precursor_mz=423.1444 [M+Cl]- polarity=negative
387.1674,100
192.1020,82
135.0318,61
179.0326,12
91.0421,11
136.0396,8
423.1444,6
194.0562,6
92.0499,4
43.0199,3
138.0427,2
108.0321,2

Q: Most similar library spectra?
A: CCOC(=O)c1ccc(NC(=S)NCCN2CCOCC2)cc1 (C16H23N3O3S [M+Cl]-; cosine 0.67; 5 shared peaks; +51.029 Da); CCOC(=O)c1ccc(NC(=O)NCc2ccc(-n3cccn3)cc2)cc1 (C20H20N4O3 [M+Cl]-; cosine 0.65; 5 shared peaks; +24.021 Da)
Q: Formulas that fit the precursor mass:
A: C10H26F2N10S2 (-0.4 ppm), C19H30ClFN2OS (-0.4 ppm), C19H24N4O5 (+0.8 ppm), C11H28N6O7S (+2.5 ppm), C20H20N8O (-2.6 ppm); 49 CHNOPSFCl formulas within 5 ppm
Q: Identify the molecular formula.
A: C19H24N4O5
Q: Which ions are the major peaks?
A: 387.1674 C19H23N4O5-, 194.0562 C8H8N3O3-, 91.0421 C6H5N-
Q: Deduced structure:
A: CCCCOC(=O)c1ccc(NC(=O)CNC(=O)c2cn(C)nc2OC)cc1
Q: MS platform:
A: Orbitrap ID-X
Q: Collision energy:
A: stepped or merged NCE 15/20/60
